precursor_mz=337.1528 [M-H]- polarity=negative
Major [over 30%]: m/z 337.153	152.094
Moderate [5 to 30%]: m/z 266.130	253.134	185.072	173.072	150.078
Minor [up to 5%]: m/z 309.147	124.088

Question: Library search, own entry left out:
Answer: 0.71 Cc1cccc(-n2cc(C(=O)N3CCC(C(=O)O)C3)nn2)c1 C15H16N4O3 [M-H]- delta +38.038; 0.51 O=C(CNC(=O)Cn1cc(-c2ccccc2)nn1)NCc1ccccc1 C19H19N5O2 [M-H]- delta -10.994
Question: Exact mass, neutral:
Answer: 338.1604
Question: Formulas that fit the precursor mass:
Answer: C16H18N8O (-0.8 ppm), C14H27ClN2O5 (-2.3 ppm), C15H23ClN6O (-6.2 ppm); 43 CHNOPSFCl formulas within 10 ppm
Question: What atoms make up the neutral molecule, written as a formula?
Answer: C16H18N8O
Question: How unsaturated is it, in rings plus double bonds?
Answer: 12
Question: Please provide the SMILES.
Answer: Cc1cccc(-n2cc(C(=O)N3CCCC(c4nnn[nH]4)C3)nn2)c1
Question: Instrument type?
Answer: Bruker timsTOF Pro 2
Question: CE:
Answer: 20 eV
Question: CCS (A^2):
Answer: 179.5
